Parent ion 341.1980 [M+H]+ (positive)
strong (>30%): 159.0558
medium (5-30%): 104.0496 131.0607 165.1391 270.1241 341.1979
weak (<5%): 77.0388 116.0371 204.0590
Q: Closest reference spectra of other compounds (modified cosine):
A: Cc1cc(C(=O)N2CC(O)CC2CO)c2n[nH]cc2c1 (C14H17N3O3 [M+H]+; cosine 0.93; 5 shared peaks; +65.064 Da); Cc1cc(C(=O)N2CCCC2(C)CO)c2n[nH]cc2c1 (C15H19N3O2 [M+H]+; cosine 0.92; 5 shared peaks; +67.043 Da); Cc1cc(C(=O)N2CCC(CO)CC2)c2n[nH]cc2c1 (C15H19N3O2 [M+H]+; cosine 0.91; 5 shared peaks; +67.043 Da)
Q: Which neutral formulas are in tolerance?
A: C19H24N4O2 (+2.3 ppm), C9H22F2N10O2 (+3.5 ppm), C19H32OS2 (+3.7 ppm), C14H24F4N4O (+6.2 ppm), C16H30F2O3S (+6.9 ppm); 37 CHNOPSFCl formulas within 10 ppm
Q: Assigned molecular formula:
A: C19H24N4O2
Q: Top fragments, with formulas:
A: 270.1241 C15H16N3O2+; 165.1391 C10H17N2+; 159.0558 C9H7N2O+; 131.0607 C8H7N2+; 104.0496 C7H6N+
Q: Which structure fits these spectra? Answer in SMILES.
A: Cc1n[nH]c2ccc(C(=O)N3CCCC(C(=O)NCC4CC4)C3)cc12
Q: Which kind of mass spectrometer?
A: Bruker timsTOF Pro 2
Q: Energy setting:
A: stepped 20/40/60 eV
Q: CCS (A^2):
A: 189.8
